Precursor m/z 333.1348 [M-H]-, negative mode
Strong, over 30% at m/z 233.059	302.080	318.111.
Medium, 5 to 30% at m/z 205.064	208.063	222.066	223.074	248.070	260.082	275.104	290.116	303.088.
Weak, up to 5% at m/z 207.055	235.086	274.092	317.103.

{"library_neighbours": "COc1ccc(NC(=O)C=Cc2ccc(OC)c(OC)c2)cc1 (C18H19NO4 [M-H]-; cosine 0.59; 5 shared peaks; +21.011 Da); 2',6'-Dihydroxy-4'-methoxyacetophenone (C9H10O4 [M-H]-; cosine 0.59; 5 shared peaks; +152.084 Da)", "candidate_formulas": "C13H25F3O4S (-1.5 ppm), C19H18N4O2 (-2.7 ppm), C12H23F4N2O2P (-3.7 ppm); 28 CHNOPSFCl formulas within 5 ppm", "formula": "C19H18N4O2", "fragments": "318.111 C18H14N4O2-; 303.088 C17H11N4O2-; 302.080 C17H10N4O2-; 275.104 C17H13N3O-; 260.082 C16H10N3O-; 235.086 C15H11N2O-; 208.063 C13H8N2O-; 205.064 C13H7N3-", "class": "Organoheterocyclic compounds > Benzimidazoles > Phenylbenzimidazoles", "name": "pimobendan", "smiles": "COc1ccc(-c2nc3ccc(C4=NNC(=O)CC4C)cc3[nH]2)cc1", "instrument": "Orbitrap ID-X", "collision_energy": "NCE 60"}
